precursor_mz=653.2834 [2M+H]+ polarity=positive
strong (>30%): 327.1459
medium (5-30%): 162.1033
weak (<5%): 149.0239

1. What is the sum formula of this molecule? C17H18N4O3
2. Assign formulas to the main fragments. 327.1459 C17H19N4O3+; 162.1033 C9H12N3+; 149.0239 C8H5O3+
3. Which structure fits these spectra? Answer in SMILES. c1(CNC(=O)c2cccc(C(=O)O)c2)nnc(C2CC2)n1C1CC1
4. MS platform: Bruker timsTOF Pro 2
5. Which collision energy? 20/40/60 eV combined
6. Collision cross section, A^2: 251.1
